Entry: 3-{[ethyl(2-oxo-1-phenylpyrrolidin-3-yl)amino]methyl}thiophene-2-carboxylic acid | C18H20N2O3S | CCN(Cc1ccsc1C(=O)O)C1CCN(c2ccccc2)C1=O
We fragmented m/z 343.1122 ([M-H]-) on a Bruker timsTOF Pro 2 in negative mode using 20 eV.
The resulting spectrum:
92.050 5
97.012 16
108.047 8
138.037 2
150.002 5
194.064 37
201.103 100
206.064 3
269.075 13
270.084 15
299.123 34
CCS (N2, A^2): 184.3
